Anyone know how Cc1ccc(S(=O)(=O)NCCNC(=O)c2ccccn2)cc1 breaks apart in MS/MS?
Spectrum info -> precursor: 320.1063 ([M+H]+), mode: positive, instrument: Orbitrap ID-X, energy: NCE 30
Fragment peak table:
peak_mz | 124.039 | 146.071 | 147.079 | 148.087 | 149.071 | 155.016 | 198.058 | 302.096
height | 174 | 101 | 158 | 175 | 999 | 187 | 263 | 486
ann | - | C8H8N3+ | C8H9N3+ | C8H10N3+ | C8H9N2O+ | C7H7O2S+ | C9H12NO2S+ | C15H16N3O2S+
